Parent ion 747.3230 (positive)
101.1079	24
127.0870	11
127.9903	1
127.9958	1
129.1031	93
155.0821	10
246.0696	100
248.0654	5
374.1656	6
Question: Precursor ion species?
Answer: [2M+H]+
Question: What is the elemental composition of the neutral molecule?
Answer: C18H23N5O2S
Question: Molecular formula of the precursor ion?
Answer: C36H47N10O4S2+
Question: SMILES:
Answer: CN1CCCN(C(=O)Nc2nnc(C(C)(C)c3ccccc3)s2)CC1=O
Question: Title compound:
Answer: 4-methyl-3-oxo-N-[5-(2-phenylpropan-2-yl)-1,3,4-thiadiazol-2-yl]-1,4-diazepane-1-carboxamide
Question: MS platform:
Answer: Bruker timsTOF Pro 2
Question: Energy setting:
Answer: 60 eV
Question: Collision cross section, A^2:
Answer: 276.6
